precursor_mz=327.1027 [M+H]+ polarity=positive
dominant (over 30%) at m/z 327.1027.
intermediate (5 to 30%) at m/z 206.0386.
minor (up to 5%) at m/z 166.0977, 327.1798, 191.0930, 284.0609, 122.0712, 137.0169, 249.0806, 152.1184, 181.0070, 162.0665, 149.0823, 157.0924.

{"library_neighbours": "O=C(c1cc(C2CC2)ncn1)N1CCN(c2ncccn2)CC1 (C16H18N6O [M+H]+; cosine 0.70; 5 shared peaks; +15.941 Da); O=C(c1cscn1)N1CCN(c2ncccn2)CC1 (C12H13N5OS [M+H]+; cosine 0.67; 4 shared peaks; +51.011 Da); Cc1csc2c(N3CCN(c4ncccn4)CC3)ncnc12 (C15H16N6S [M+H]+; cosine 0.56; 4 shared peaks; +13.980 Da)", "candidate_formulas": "C12H23O6PS (+0.4 ppm), C15H14N6OS (+1.4 ppm), C8H18ClF3N4O4 (-4.4 ppm); 40 CHNOPSFCl formulas within 5 ppm", "formula": "C15H14N6OS", "fragments": "206.0386 C9H8N3OS+", "smiles": "O=C(c1nc2cnccc2s1)N1CCN(c2cnccn2)CC1", "instrument": "Orbitrap ID-X", "collision_energy": "20% (normalized)"}
